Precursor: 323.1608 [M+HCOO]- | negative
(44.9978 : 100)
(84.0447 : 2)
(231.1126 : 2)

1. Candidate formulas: C13H24F2N2S (-0.8 ppm), C10H23ClN6O (+1.5 ppm), C15H22N2O3 (-1.6 ppm), C9H23N6O2P (+2.1 ppm), C15H25ClF2 (+4.7 ppm); 7 CHNOPSFCl formulas within 5 ppm
2. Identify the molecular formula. C15H22N2O3
3. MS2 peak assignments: 44.9978 CHO2-
4. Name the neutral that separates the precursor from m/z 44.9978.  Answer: C15H22N2O3
5. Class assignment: Amino acids, peptides, and analogues
6. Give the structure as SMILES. N(CCCC(=O)NCCc1ccccc1)C(=O)OCC
7. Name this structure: santacruzamate A
8. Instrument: Orbitrap ID-X
9. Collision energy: NCE 15%
